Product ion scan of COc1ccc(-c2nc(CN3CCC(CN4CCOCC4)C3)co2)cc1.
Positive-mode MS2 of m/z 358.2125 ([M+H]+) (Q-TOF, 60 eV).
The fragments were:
<5%: 77.0388 [C6H5+]	79.0549 [C6H7+]	89.0386 [C7H5+]	105.0704 [C8H9+]	117.0576 [C8H7N+]	145.0529 [C9H7NO+]	160.0765 [C10H10NO+]. 5-30%: 90.0466 [C7H6+]	100.0762 [C5H10NO+]	103.0545. >30%: 118.0419	133.0652.
